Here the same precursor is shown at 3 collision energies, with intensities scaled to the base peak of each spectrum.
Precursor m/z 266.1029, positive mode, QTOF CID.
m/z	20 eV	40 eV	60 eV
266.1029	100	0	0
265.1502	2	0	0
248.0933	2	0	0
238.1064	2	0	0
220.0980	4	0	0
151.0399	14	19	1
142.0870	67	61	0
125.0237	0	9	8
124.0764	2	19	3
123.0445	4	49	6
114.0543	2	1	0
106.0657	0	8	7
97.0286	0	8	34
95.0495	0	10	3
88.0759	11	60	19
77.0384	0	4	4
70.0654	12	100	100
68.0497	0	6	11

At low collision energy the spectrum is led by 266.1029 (C13H16NO5+); at high energy, 70.0654 (C4H8N+) takes over.
Note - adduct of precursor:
[M+H]+
Molecular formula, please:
C13H15NO5
What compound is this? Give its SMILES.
O=C(C1COc2ccc(O)cc2O1)N1CCC(O)C1
